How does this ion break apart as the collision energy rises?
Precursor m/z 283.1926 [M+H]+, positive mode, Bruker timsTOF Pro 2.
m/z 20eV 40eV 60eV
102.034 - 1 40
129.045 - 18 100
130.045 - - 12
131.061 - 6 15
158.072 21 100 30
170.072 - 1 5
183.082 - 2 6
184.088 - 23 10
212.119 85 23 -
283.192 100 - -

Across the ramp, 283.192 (C17H23N4+) is the base peak at the low end and 129.045 (C8H5N2+) at the high end.
1. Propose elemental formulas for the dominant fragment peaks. 212.119 C13H14N3+, 184.088 C11H10N3+, 158.072 C9H8N3+, 131.061 C8H7N2+, 129.045 C8H5N2+
2. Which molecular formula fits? C17H22N4
3. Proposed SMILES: c1ccc2nc(N3CCC(N4CCCC4)CC3)cnc2c1
